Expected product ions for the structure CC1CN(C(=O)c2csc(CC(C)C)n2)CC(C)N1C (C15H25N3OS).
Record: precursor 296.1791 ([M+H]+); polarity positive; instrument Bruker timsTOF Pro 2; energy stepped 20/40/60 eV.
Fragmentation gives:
strong (>30%): 168.0486 239.1220 296.1798 225.1065
medium (5-30%): 278.1692 99.0266 140.0534 265.1372 196.0672 170.0463
weak (<5%): 241.1199 84.9743
